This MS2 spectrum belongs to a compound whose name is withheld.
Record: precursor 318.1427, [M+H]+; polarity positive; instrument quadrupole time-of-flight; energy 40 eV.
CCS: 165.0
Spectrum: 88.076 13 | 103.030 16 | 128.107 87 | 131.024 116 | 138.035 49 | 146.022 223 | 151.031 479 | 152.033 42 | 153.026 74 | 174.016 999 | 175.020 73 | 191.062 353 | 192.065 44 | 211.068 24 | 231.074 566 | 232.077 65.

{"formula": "C14H18F3N3O2", "smiles": "CC(CN1CCOCC1)NC(=O)c1cccnc1C(F)(F)F"}
